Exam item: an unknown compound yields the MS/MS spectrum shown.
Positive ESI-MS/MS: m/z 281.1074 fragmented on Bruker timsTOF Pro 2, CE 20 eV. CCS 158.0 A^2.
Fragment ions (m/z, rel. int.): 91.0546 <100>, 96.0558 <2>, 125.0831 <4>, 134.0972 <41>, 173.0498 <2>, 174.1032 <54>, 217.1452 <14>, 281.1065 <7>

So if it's [M+H]+, the molecule itself is 281.1074 - 1.0073 = 280.1001 Da.
29 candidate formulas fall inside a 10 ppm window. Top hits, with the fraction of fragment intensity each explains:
C9H17FN4O3S -1.5 ppm, 100%
C12H16N4O2S +2.6 ppm, 100%
C10H21N2O3PS -3.3 ppm, 100%
Parsimony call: C12H16N4O2S (+2.6 ppm, RDBE 7) beats C9H17FN4O3S, which covers the fragments equally but needs more heteroatom kinds.
Product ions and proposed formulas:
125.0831 C5H9N4+, loss of C7H8O2S
91.0546 C7H7+, loss of C5H10N4O2S; benzyl/tropylium
Possible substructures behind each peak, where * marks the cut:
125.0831 *N(C)Cc1ncnn1C
91.0546 *Cc1ccccc1
So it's C(c1ccccc1)S(=O)(=O)N(C)Cc1ncnn1C, which fits C12H16N4O2S.
